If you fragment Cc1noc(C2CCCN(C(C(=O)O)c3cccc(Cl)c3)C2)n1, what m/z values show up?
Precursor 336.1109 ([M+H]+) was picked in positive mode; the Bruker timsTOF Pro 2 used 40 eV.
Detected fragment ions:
intense (over 30%)	77.039 [C6H5+]; 113.016 [C6H6Cl+]; 139.087 [C7H11N2O+]; 141.011 [C7H6ClO+]; 169.005 [C8H6ClO2+]
moderate (5 to 30%)	82.066 [C5H8N+]; 84.081 [C5H10N+]; 94.066 [C6H8N+]; 125.015 [C7H6Cl+]; 168.113 [C8H14N3O+]; 179.038; 290.106 [C15H17ClN3O+]
